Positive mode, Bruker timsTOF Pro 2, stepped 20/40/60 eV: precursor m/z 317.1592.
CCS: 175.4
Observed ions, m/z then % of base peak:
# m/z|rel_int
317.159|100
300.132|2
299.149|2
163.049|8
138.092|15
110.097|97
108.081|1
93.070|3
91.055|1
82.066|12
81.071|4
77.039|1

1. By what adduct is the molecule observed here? [M+H]+
2. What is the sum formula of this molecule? C14H19F3N4O
3. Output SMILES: Cn1nc(CNC(=O)C23CCCC2NCC3)cc1C(F)(F)F
